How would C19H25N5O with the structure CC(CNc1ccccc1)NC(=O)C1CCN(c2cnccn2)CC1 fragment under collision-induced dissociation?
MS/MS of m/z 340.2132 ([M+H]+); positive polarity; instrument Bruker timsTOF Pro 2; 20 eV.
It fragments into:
mass=152.108;height=3
mass=189.114;height=6
mass=190.099;height=13
mass=247.156;height=100
mass=322.203;height=3
mass=323.187;height=8
mass=340.214;height=40
CCS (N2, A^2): 178.6
